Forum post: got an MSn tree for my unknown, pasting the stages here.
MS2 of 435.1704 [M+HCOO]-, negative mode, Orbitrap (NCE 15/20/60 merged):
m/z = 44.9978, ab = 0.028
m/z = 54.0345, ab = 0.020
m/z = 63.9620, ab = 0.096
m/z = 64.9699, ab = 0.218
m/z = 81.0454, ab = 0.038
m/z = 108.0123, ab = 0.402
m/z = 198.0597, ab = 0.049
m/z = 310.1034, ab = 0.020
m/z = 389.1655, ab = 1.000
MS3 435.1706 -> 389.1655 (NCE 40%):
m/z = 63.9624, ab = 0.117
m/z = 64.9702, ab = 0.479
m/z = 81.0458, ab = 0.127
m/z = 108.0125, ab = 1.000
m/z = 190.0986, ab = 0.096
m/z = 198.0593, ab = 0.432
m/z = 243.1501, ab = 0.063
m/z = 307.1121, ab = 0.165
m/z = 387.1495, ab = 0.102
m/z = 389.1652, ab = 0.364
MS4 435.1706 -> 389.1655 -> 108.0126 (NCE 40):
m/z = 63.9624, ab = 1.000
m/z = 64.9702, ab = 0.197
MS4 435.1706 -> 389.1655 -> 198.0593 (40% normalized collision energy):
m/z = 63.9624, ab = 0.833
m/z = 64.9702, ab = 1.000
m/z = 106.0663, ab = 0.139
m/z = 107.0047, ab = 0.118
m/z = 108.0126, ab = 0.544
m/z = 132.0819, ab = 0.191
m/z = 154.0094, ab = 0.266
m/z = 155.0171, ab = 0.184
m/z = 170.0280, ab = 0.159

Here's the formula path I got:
C20H27N4O5S- -(CH2O2)-> C19H25N4O3S- -(C17H19N3O)-> C2H6NO2S-
C20H27N4O5S- -(CH2O2)-> C19H25N4O3S- -(C10H13N3O)-> C9H12NO2S-
- Which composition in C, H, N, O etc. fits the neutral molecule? C19H26N4O3S
- Deduced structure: CCNS(=O)(=O)c1ccc(C)c(C(=O)N2CCCCC2c2ccnn2C)c1
